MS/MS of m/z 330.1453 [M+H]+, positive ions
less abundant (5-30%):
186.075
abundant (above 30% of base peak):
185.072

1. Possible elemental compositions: C10H25ClN5O3P (-1.0 ppm), C17H19N3O4 (+1.4 ppm), C9H23N5O6S (+3.4 ppm), C12H25FNO6P (-7.1 ppm), C11H24ClN3O6 (+8.1 ppm); 45 CHNOPSFCl formulas within 10 ppm
2. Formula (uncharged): C17H19N3O4
3. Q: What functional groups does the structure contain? carboxylic acid, amide, benzene ring, morpholine, pyrazole
4. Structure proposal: Cc1cnn(-c2ccc(C(=O)N3CCOCC3CC(=O)O)cc2)c1
5. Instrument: Bruker timsTOF Pro 2
6. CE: 20 eV
7. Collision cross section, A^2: 179.9
